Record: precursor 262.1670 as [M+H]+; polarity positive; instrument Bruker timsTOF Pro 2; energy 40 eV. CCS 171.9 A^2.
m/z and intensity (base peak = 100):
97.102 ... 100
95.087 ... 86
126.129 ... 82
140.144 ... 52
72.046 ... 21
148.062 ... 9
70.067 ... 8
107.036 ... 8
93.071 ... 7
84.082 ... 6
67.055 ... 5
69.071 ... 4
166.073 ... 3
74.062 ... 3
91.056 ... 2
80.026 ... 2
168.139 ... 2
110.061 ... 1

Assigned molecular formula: C13H19N5O
Suggested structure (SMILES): CC1CCC(N(C)C(=O)Cn2cnc(C#N)n2)CC1
